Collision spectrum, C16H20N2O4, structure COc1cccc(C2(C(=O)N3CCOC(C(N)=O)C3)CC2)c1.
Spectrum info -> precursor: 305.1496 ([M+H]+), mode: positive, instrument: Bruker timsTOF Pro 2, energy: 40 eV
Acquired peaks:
(147.0812, 100)[C10H11O+] (91.0547, 87)[C7H7+] (117.0703, 29)[C9H9+] (132.0576, 23)[C9H8O+] (115.0547, 21)[C9H7+] (107.0498, 18)[C7H7O+] (119.0861, 14)[C9H11+] (129.0703, 5)[C10H9+] (131.0504, 5)[C9H7O+] (119.0500, 4)[C8H7O+] (104.0629, 3)[C8H8+] (145.0659, 2)[C10H9O+] (79.0549, 2)[C6H7+] (128.0623, 2)[C10H8+] (127.0550, 2)[C10H7+]
